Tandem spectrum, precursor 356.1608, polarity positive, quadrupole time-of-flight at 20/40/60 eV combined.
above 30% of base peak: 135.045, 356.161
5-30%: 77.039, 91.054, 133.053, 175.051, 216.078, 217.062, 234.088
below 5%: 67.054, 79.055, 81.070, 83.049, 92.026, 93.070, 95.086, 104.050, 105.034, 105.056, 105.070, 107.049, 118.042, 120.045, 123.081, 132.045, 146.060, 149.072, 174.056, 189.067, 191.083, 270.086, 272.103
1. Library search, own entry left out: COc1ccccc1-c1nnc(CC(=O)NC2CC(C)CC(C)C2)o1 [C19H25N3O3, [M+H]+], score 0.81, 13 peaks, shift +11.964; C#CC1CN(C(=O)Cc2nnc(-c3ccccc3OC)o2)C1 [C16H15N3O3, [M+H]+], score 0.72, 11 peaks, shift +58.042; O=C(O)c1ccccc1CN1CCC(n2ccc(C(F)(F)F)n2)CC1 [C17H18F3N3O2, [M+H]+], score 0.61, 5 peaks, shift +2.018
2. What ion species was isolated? [M+H]+
3. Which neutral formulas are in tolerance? C19H21N3O4 (+0.9 ppm), C12H23F6N3S (+5.2 ppm), C22H23ClFN (+9.1 ppm); 61 CHNOPSFCl formulas within 10 ppm
4. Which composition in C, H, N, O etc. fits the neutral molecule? C19H21N3O4
5. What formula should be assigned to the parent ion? C19H22N3O4+
6. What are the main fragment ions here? 234.088 C11H12N3O3+; 217.062 C11H9N2O3+; 135.045 C8H7O2+; 91.054 C7H7+; 77.039 C6H5+
7. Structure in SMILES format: C#CC(NC(=O)Cc1nnc(-c2ccccc2OC)o1)C1CCOCC1
